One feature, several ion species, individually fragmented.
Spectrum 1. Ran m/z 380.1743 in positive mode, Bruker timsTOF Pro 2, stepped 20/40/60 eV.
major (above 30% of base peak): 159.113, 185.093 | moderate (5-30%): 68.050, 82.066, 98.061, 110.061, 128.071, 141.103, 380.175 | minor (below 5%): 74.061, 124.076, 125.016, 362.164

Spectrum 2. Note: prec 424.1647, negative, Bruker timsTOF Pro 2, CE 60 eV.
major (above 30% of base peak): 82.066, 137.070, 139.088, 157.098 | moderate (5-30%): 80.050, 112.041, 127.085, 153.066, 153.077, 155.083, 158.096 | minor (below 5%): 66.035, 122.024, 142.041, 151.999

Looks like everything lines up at 379.1670 from 380.1743 as [M+H]+; 379.1665 from 424.1647 as [M+HCOO]- neutral.
1. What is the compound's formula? C19H26ClN3O3
2. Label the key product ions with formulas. from the [M+HCOO]- precursor, 157.098 C7H13N2O2-; 139.088 C7H11N2O-; 137.070 C7H9N2O-; 82.066 C5H8N-; 80.050 C5H6N-
3. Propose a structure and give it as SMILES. CNC(=O)CC1CN(C(=O)NCC2CC(c3ccc(Cl)cc3)C2)CC1O
